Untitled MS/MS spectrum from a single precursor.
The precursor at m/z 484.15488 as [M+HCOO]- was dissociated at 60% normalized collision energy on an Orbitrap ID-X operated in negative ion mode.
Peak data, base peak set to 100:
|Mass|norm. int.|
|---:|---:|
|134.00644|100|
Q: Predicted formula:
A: C23H25N3O4S
Q: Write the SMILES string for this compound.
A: O=C(NC(Cc1ccccc1)C(=O)N1CCCC1)C(O)C(O)c1nc2ccccc2s1
